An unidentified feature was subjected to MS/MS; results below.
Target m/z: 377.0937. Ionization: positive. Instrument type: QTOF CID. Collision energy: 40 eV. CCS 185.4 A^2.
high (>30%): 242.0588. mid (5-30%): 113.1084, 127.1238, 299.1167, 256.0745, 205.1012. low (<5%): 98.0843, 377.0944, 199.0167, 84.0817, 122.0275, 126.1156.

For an [M+H]+ ion, the uncharged species has mass 377.0937 - 1.0073 = 376.0864 Da.
Elemental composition C15H21ClN2O5S (+1.2 ppm, RDBE 6), picked from 163 formulas within 10 ppm.
The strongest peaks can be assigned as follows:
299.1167 C14H20ClN2O3+, loss of CH2O2S
256.0745 C12H15ClNO3+, loss of C3H7NO2S
242.0588 C11H13ClNO3+, loss of C4H9NO2S
205.1012 C8H17N2O2S+, loss of C7H5ClO3
127.1238 C7H15N2+, loss of C8H7ClO5S
113.1084 C6H13N2+, loss of C9H9ClO5S
98.0843 C5H10N2+, loss of C10H12ClO5S
Best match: CC1CN(CCOc2ccc(C(=O)O)cc2Cl)CCN1S(C)(=O)=O [C15H21ClN2O5S]
